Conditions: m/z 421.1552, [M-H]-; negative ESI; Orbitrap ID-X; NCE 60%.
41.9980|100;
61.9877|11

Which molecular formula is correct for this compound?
C19H26N4O5S
Notable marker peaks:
41.9980 = cyanate
Can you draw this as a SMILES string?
CCN1CCCC1CNC(=O)c1nc(CCS(=O)(=O)c2ccc(OC)cc2)no1
Name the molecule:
N-[(1-ETHYLPYRROLIDIN-2-YL)METHYL]-3-[2-(4-METHOXYBENZENESULFONYL)ETHYL]-1,2,4-OXADIAZOLE-5-CARBOXAMIDE
